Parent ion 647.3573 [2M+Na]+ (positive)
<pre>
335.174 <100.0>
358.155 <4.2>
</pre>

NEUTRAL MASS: 312.1838
FORMULA: C19H24N2O2
RDBE: 9
INSTRUMENT: Bruker timsTOF Pro 2
COLLISION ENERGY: 40 eV
CCS: 256.5
